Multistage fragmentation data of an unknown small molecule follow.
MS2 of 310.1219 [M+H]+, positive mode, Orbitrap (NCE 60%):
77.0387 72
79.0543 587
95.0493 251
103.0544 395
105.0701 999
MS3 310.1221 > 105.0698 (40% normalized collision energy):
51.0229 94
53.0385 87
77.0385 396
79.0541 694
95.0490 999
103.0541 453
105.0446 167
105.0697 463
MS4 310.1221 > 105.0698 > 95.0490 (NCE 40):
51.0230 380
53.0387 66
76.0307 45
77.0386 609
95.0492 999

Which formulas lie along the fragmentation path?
C14H20N3O3S+ -(C6H11N3O3S)-> C8H9+
{"formula": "C14H19N3O3S", "smiles": "CC(C)(C)c1nnc(NS(=O)(=O)c2ccccc2CC)o1"}
